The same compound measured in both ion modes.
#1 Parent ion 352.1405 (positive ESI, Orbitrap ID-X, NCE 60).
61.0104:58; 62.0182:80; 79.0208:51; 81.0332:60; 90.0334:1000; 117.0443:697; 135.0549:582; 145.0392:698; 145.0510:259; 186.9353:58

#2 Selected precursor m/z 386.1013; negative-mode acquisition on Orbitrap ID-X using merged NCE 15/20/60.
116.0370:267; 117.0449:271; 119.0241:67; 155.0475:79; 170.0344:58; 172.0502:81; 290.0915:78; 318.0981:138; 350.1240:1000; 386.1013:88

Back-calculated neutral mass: 351.1332 from 352.1405 as [M+H]+, 351.1319 from 386.1013 as [M+Cl]-.
1. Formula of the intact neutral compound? C18H17N5O3
2. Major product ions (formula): from the [M+H]+ precursor, 145.0510 C7H5N4+; 90.0334 C6H4N+
3. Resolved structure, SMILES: COC(=O)C(Cc1ccccc1)NC(=O)c1cccc(-n2cnnn2)c1
